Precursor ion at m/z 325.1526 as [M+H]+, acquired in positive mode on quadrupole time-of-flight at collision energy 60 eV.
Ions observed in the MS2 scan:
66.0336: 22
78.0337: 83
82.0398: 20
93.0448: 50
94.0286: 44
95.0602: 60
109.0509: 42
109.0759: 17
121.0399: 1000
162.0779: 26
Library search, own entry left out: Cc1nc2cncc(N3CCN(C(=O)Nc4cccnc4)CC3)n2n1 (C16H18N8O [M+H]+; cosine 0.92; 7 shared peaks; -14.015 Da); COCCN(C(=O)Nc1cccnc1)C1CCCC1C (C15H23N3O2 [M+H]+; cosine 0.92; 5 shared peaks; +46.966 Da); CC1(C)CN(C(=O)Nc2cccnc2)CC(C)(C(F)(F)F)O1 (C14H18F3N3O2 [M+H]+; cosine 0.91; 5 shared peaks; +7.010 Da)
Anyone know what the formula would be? C15H16N8O
Assign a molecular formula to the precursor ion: C15H17N8O+
Suggested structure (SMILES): O=C(Nc1cccnc1)N1CCN(c2cncc3ncnn23)CC1
